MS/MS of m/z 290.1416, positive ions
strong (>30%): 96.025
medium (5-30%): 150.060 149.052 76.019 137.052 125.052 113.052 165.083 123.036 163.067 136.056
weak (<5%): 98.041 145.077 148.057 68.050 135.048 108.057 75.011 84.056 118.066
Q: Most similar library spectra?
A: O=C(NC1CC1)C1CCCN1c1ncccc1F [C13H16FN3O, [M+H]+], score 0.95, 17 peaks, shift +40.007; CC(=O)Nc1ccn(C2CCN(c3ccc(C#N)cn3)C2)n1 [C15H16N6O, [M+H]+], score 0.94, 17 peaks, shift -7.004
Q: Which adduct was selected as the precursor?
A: [M+H]+
Q: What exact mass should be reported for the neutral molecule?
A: 289.1339
Q: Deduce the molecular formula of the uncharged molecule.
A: C14H16FN5O
Q: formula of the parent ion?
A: C14H17FN5O+
Q: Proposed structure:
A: CC(=O)Nc1ccn(C2CCN(c3ncccc3F)C2)n1
Q: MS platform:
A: Bruker timsTOF Pro 2
Q: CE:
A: 60 eV
Q: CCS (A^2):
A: 158.4
